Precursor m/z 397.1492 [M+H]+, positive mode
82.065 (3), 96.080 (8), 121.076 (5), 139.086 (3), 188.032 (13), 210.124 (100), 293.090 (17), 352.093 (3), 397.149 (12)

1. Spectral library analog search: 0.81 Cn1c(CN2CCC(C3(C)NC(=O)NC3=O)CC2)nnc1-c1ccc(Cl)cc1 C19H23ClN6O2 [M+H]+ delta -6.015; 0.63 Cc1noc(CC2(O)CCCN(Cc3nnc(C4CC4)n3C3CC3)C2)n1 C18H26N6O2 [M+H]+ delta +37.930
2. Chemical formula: C18H19F3N4O3
3. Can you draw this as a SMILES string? COCc1nnc(C23CCC2CCN3C(=O)Cc2cc(C(F)(F)F)ccn2)o1
4. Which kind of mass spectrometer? Orbitrap ID-X
5. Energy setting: NCE 20
